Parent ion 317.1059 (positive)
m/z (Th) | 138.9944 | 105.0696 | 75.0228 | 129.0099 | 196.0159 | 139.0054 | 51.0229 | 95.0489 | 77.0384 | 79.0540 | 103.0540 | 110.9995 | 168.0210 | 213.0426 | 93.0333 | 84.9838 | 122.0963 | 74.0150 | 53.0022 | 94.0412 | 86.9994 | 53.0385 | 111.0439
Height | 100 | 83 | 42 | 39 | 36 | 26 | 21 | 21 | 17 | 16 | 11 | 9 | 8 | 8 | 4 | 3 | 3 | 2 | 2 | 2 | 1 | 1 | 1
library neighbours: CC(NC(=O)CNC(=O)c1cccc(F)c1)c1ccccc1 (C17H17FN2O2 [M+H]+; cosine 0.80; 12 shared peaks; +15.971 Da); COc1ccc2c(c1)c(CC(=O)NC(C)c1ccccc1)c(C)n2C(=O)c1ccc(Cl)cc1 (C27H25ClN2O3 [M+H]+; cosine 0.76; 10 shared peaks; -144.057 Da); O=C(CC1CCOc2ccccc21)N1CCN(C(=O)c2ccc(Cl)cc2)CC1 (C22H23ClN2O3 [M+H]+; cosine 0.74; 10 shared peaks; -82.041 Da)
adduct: [M+H]+
candidate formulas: C13H18FN2O4P (-0.6 ppm), C8H19ClFN6O2P (+2.1 ppm), C17H17ClN2O2 (+2.4 ppm), C11H19ClF2N2O4 (-4.8 ppm); 27 CHNOPSFCl formulas within 5 ppm
formula: C17H17ClN2O2
fragments: 138.9944 C7H4ClO+; 105.0696 C8H9+; 75.0228 C6H3+
diagnostic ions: 77.0384 = phenyl
smiles: N(C(=O)CNC(=O)c1cccc(Cl)c1)C(C)c1ccccc1
instrument: Orbitrap ID-X, MSn scans merged into one pseudo-MS2
collision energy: stepped or merged NCE 15/20/40/60
